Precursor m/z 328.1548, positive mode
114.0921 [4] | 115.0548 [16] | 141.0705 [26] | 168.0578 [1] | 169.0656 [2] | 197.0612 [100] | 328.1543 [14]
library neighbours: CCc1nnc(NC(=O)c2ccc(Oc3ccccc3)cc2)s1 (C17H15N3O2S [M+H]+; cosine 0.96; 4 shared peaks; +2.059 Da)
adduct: [M+H]+
neutral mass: 327.1471
candidate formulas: C12H27ClN3O3P (-1.0 ppm), C19H21NO4 (+1.4 ppm), C15H17N7O2 (+9.6 ppm); 39 CHNOPSFCl formulas within 10 ppm
formula: C19H21NO4
fragments: 197.0612 C13H9O2+, 141.0705 C11H9+, 114.0921 C6H12NO+
smiles: c1cc(Oc2ccccc2)ccc1C(=O)N1CC(OC)CC1CO
instrument: Bruker timsTOF Pro 2
collision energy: 20/40/60 eV combined
ccs: 182.5
